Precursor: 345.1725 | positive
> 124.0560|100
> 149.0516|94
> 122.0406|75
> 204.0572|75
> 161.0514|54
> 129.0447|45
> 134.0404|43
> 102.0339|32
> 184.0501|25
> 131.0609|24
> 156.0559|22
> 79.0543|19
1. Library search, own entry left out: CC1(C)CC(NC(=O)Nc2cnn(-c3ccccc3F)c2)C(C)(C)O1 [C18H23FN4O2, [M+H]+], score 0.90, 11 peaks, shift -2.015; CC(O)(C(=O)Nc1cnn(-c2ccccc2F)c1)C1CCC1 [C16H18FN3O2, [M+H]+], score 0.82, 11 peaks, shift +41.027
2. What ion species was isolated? [M+H]+
3. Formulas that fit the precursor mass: C18H21FN4O2 (+1.1 ppm), C15H25ClF4N2 (+2.9 ppm), C17H26ClFN2O2 (-4.2 ppm), C14H29FO6S (-4.8 ppm), C11H26FN4O5P (+8.0 ppm); 52 CHNOPSFCl formulas within 10 ppm
4. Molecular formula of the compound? C18H21FN4O2
5. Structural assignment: O=C(Nc1cnn(-c2ccccc2F)c1)NC1CCCC2OCCC12
6. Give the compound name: 3-[1-(2-fluorophenyl)-1H-pyrazol-4-yl]-1-(octahydro-1-benzofuran-4-yl)urea
7. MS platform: Bruker timsTOF Pro 2
8. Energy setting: 60 eV
9. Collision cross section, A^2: 190.9
